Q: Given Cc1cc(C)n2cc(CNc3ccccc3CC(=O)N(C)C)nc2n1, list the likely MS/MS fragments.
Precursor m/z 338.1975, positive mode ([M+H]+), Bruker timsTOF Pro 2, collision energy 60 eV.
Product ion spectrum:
160.0876|100
134.0720|79
107.0607|39
120.0561|7
119.0610|5
133.0766|4
118.0654|3
92.0497|3
93.0449|3
67.0291|2
CCS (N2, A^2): 179.6
